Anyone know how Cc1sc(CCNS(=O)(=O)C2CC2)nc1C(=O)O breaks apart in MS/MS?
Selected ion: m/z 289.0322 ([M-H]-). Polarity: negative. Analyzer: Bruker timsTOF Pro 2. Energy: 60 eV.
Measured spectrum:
strong (above 30% of base peak) at m/z 120.012 [C3H6NO2S-] 79.981 [H2NO2S-] 70.995.
medium (5-30%) at m/z 141.049 [C6H9N2S-] 111.016 [C5H5NS-] 105.001 [C3H5O2S-] 78.973 [HNO2S-] 63.960 61.969 [NOS-].
CCS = 182.6
